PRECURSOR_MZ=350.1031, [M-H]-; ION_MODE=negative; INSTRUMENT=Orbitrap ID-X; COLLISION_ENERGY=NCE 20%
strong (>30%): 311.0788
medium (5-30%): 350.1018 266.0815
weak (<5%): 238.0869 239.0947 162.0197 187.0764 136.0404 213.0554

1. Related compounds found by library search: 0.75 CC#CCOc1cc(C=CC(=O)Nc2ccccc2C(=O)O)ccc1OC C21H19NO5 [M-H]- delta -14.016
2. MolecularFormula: C20H17NO5
3. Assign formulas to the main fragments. 311.0788 C17H13NO5-; 266.0815 C16H12NO3-; 238.0869 C15H12NO2-
4. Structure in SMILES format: C#CCOc1ccc(C=CC(=O)Nc2ccccc2C(=O)O)cc1OC
